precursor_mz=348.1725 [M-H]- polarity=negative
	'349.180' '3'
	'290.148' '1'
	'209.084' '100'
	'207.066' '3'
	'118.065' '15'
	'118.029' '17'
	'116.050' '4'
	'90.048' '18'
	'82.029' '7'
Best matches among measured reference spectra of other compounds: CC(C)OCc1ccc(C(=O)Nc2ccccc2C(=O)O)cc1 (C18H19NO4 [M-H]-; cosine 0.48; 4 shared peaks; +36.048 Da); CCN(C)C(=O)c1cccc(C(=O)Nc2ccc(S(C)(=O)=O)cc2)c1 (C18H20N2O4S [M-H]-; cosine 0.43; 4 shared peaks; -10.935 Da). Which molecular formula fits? C21H23N3O2. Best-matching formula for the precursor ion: C21H22N3O2-. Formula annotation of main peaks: 209.084 C14H11NO-, 207.066 C14H9NO-, 118.065 C8H8N-, 118.029 C7H4NO-, 116.050 C8H6N-, 90.048 C7H6-, 82.029 C4H4NO-. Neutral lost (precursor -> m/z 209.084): C7H11N2O. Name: rac-3-{[(3aR,7aS)-1-oxo-octahydro-1H-pyrrolo[3,4-c]pyridin-5-yl]methyl}-N-phenylbenzamide. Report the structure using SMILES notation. O=C(Nc1ccccc1)c1cccc(CN2CCC3C(=O)NCC3C2)c1. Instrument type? Bruker timsTOF Pro 2. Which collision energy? 60 eV. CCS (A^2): 188.8.
